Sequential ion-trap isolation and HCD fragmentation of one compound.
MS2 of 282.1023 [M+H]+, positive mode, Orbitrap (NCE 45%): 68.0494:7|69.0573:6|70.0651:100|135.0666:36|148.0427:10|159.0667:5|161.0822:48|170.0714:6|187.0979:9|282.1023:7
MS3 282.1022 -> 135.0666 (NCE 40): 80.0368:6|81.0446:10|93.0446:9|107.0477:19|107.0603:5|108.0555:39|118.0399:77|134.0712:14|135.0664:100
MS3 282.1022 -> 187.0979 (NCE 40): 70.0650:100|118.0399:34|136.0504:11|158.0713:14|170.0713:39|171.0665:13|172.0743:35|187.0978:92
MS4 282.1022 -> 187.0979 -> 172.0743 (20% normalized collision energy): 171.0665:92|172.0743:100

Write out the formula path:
C11H16N5O2S+ -(C5H9NO2S)-> C6H7N4+
C11H16N5O2S+ -(CH5NO2S)-> C10H11N4+ -(CH3)-> C9H8N4+
{"formula": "C11H15N5O2S", "smiles": "CS(=O)(=O)NC1CC(Nc2ncnc3[nH]ccc23)C1"}
